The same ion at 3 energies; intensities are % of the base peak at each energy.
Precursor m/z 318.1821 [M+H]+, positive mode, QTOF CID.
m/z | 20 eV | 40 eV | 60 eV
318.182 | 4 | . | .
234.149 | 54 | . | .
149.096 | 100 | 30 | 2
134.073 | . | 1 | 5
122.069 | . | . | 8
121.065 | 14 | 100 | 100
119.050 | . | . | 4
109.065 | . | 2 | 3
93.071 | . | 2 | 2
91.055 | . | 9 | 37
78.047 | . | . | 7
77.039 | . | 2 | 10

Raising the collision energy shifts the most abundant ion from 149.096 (C10H13O+) to 121.065 (C8H9O+).
fragments: 234.149 C14H20NO2+; 149.096 C10H13O+; 121.065 C8H9O+; 91.055 C7H7+
formula: C17H23N3O3
smiles: COc1ccc(C(C)CN2CCOCC2c2nc(C)no2)cc1
